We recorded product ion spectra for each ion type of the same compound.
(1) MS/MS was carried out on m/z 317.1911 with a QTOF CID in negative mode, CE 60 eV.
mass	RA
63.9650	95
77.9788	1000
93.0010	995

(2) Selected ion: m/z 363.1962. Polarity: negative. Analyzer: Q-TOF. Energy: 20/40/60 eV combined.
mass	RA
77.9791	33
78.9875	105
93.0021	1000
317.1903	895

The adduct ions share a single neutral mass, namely 318.1984 from 317.1911 as [M-H]-, 318.1980 from 363.1962 as [M+HCOO]-.
Formula	C15H30N2O3S
Fragments	from the [M-H]- precursor, 93.0010 C2H5O2S-, 77.9788 CH2O2S-
Smiles	CC(C)CCC1CCCCN1C(=O)NC(C)CS(C)(=O)=O
